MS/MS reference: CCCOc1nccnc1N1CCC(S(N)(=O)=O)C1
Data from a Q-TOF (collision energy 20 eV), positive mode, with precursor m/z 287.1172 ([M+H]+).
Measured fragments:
strong (>30%) | 164.082, 245.071, 287.118
medium (5-30%) | 206.129
